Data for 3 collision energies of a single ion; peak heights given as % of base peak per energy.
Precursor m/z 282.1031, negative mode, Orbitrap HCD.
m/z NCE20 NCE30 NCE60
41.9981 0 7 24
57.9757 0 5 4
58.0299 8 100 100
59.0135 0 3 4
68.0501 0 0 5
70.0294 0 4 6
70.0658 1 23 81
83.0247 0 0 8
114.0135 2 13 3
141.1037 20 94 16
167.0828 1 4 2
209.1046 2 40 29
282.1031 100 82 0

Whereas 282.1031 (C11H16N5O2S-) is the most intense fragment under gentle conditions, 58.0299 (C2H4NO-) prevails under harsh ones.
Q: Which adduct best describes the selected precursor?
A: [M-H]-
Q: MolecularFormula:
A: C11H17N5O2S
Q: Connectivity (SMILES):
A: CC(=O)N1CCCN(C(=O)Nc2nnc(C)s2)CC1
